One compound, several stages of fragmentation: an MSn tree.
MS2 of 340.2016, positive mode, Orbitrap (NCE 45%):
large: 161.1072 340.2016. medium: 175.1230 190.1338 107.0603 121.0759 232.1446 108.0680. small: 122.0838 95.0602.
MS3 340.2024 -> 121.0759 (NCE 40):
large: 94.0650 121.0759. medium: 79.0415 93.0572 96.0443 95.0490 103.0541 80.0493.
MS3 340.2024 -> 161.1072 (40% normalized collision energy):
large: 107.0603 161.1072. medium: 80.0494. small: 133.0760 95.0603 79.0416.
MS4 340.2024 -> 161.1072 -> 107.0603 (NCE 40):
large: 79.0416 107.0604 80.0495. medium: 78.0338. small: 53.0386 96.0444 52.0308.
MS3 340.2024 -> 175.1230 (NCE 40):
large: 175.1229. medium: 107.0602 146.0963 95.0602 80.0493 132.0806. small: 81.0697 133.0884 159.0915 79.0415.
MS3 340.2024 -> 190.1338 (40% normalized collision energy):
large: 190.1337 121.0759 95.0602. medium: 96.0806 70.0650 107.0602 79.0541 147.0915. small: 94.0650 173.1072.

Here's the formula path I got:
C20H26N3O2+ -(C13H17NO2)-> C7H9N2+
C20H26N3O2+ -(C10H13NO2)-> C10H13N2+ -(C4H6)-> C6H7N2+
C20H26N3O2+ -(C9H11NO2)-> C11H15N2+
C20H26N3O2+ -(C9H10O2)-> C11H16N3+
adduct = [M+H]+
formula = C20H25N3O2
smiles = c1ccc(C)c(OCC(=O)NCC2CCN(c3ccncc3)CC2)c1
